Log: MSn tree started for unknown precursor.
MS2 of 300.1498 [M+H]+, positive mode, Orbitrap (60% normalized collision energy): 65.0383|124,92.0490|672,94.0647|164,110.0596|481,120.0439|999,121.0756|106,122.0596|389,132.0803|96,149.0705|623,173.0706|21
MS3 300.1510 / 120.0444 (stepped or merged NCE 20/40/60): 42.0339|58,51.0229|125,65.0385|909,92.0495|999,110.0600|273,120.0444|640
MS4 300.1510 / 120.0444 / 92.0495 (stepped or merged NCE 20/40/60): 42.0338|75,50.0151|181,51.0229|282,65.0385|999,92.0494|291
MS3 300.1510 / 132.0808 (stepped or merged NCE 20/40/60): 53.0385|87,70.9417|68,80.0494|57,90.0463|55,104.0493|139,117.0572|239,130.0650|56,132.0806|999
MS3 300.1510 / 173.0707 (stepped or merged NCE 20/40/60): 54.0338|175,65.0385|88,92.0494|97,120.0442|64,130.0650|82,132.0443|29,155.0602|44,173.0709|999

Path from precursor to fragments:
C17H19FN3O+, minus C10H13FN2 gives C7H6NO+, minus CO gives C6H6N+
C17H19FN3O+, minus C8H9FN2O gives C9H10N+
C17H19FN3O+, minus C7H10FN gives C10H9N2O+
{"formula": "C17H18FN3O", "smiles": "Cc1ccc(C(=O)N2CCC(F)(c3cccnc3)CC2)cn1"}
